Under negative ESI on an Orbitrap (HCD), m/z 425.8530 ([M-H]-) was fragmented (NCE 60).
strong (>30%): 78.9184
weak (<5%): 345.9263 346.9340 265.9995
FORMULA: C15H8Br2ClNO2
SMILES: O=C1Nc2ccc(Cl)cc2C1=Cc1cc(Br)c(O)c(Br)c1
